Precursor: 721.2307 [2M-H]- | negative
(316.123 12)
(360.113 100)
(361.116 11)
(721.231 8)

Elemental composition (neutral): C18H20ClN3O3. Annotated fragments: 360.113 C18H19ClN3O3-. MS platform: Bruker timsTOF Pro 2. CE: 20 eV. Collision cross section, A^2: 266.6.
